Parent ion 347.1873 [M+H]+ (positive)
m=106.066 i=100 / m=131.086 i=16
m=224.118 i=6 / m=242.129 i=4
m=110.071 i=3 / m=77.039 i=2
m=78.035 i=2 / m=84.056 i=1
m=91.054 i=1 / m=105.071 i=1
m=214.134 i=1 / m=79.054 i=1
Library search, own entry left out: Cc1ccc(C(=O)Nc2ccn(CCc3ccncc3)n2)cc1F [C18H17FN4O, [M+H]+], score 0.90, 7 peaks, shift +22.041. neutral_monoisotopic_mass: 346.1794. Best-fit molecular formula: C21H22N4O. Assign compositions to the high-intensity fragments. 242.129 C14H16N3O+, 224.118 C14H14N3+, 131.086 C10H11+, 106.066 C7H8N+. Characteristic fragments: 77.039 = phenyl. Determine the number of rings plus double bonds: 13. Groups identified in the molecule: amide; benzene ring; pyridine; pyrazole. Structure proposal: Cc1cccc(C2(C(=O)Nc3ccn(CCc4ccncc4)n3)CC2)c1. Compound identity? 1-(3-methylphenyl)-N-{1-[2-(pyridin-4-yl)ethyl]-1H-pyrazol-3-yl}cyclopropane-1-carboxamide. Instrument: Bruker timsTOF Pro 2. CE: 40 eV. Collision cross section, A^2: 184.4.
